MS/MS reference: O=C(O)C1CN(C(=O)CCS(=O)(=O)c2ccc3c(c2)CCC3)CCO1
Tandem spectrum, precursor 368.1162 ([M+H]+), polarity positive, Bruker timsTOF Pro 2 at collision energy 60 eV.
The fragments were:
[77.038, 0.02][C6H5+]  [79.054, 0.03]  [86.060, 0.30][C4H8NO+]  [91.054, 0.08][C7H7+]  [93.070, 0.10]  [97.011, 0.05][C5H5S+]  [103.054, 0.11][C8H7+]  [115.054, 0.23][C9H7+]  [116.062, 0.79][C9H8+]  [121.065, 0.05]  [132.062, 0.10]  [135.027, 0.04][C8H7S+]  [137.042, 0.24][C8H9S+]  [147.027, 0.16][C9H7S+]  [165.037, 1.00][C9H9OS+]  [167.036, 0.06][C8H7O4+]
